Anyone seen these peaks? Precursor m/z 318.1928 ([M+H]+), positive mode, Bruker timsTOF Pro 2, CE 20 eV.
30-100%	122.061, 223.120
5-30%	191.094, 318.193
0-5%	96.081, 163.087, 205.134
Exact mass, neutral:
317.1852
Formula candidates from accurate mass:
C16H23N5O2 (+1.1 ppm), C13H24FN5O3 (-2.5 ppm), C16H31NOS2 (+2.6 ppm), C11H24ClN9 (+3.8 ppm), C11H23F4N5O (+5.2 ppm); 15 CHNOPSFCl formulas within 10 ppm
Provide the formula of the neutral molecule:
C16H23N5O2
Fragmentation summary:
223.120 C10H15N4O2+; 191.094 C9H11N4O+; 122.061 C7H8NO+
2D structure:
COCc1n[nH]c(C2CCCCN2C(=O)c2ccc(C)n2C)n1
